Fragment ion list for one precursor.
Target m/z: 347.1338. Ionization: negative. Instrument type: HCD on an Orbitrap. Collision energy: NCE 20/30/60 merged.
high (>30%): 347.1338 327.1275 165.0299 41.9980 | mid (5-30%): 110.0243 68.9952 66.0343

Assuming [M-H]-, what neutral mass results? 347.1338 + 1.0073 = 348.1411 Da.
Within 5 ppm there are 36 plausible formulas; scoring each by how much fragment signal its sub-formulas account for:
C14H19F3N4O3 +0.4 ppm, 100%
C9H20ClF3N8O +2.9 ppm, 100%
C8H20F3N8O2P +3.4 ppm, 100%
Tie-break: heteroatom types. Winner C14H19F3N4O3 (+0.4 ppm, RDBE 6); runner-up C9H20ClF3N8O needs more element kinds.
Subformula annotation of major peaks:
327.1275 C14H17F2N4O3-, loss of hydrogen fluoride (FH)
165.0299 C7H5N2O3-, loss of C7H13F3N2
110.0243 C5H4NO2-, loss of C9H14F3N3O
68.9952 CF3-, loss of C13H18N4O3
66.0343 C4H4N-, loss of C10H14F3N3O3
41.9980 CNO-, loss of C13H18F3N3O2; cyanate
Pretty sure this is CC1CN(C(=O)NCc2ccc(C(N)=O)o2)CCN1CC(F)(F)F - formula checks out as C14H19F3N4O3.
Configuration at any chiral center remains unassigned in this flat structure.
